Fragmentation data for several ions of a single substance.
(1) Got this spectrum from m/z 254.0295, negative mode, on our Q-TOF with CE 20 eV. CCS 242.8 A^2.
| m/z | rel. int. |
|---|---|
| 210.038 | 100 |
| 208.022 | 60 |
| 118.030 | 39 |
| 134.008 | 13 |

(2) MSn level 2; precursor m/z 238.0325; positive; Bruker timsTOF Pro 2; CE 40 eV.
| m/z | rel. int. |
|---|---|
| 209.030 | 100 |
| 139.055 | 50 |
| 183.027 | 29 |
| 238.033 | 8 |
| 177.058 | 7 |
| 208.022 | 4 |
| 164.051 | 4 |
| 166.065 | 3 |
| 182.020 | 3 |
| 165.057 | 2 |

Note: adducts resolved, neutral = 255.0368 from 254.0295 as [M-H]-; 255.0358 from 238.0325 as [M+H-H2O]+.
- Write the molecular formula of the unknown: C14H9NO2S
- For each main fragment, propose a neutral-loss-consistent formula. from the [M-H]- precursor, 210.038 C13H8NS-, 208.022 C13H6NS-, 134.008 C7H4NS-
- Please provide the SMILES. N#Cc1ccccc1Sc1ccccc1C(=O)O
